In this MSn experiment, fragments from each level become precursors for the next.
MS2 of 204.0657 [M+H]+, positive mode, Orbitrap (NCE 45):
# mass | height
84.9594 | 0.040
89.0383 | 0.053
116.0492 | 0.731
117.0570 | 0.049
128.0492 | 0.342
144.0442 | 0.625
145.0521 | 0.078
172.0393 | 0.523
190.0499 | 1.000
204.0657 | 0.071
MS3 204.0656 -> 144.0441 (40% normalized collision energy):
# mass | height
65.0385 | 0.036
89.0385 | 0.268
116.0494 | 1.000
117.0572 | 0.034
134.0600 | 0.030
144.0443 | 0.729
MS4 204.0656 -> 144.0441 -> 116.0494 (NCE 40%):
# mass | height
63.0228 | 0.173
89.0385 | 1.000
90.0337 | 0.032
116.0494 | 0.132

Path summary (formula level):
C11H10NO3+ -(C2H4O2)-> C9H6NO+ -(CO)-> C8H6N+
What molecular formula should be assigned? C11H9NO3. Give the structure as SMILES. COc1c(C(=O)O)cnc2ccccc12. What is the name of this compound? 4-methoxyquinoline-3-carboxylic acid.
